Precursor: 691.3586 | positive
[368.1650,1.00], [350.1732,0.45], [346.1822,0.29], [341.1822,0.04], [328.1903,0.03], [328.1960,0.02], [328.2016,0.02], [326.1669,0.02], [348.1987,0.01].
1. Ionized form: [2M+H]+
2. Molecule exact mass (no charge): 345.1740
3. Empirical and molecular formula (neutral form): C20H24FNO3
4. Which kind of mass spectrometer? Bruker timsTOF Pro 2
5. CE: 40 eV
6. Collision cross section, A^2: 251.3
